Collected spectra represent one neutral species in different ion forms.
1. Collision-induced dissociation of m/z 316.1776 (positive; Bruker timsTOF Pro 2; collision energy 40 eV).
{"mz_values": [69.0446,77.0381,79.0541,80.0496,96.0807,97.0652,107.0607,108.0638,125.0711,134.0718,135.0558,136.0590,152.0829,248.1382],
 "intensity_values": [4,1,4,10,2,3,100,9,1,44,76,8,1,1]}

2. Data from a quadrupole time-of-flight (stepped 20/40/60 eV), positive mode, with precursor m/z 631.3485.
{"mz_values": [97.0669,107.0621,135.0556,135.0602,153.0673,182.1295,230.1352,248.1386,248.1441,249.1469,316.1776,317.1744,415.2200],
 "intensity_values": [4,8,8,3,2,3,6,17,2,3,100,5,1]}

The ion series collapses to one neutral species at 315.1703 from 316.1776 as [M+H]+; 315.1706 from 631.3485 as [2M+H]+.
- Which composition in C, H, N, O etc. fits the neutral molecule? C16H21N5O2
- Fragment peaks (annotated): from the [2M+H]+ precursor, 316.1776 C16H22N5O2+, 248.1386 C13H18N3O2+, 182.1295 C9H16N3O+, 135.0556 C7H7N2O+, 107.0621 C6H7N2+
- What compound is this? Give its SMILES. CNc1ccc(C(=O)NC2CC(Cn3ccnc3)CC2O)nc1
